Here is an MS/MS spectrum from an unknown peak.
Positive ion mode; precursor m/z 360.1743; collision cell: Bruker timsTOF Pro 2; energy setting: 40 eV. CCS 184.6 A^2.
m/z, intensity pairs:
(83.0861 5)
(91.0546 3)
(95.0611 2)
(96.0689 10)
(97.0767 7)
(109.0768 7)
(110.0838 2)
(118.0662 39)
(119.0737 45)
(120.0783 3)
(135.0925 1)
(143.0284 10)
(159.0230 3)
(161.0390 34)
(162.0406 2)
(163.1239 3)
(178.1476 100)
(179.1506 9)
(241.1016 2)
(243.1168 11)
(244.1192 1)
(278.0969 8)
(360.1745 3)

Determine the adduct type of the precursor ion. [M+H]+. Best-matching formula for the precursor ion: C19H26N3O2S+. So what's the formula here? C19H25N3O2S. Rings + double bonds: 9. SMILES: Cc1nn(CC2CCCC2)c(C)c1S(=O)(=O)N1CCc2ccccc21.
